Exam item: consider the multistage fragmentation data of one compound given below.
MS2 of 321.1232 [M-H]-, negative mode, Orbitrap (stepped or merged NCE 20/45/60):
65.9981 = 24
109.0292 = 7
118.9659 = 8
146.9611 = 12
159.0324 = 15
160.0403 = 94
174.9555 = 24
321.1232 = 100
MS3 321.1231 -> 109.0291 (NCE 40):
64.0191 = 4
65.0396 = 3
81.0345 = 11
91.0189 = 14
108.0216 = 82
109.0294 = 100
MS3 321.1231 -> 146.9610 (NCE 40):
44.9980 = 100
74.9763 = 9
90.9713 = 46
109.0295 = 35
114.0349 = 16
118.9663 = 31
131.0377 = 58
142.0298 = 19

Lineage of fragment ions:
C19H17N2O3- -(C13H12N2O)-> C6H5O2-
FORMULA: C19H18N2O3
CLASS: Phenylpropanoids and polyketides > Cinnamic acids and derivatives > Hydroxycinnamic acids and derivatives
NAME: TYRPHOSTIN AG 555
SMILES: N#CC(=Cc1ccc(O)c(O)c1)C(=O)NCCCc1ccccc1
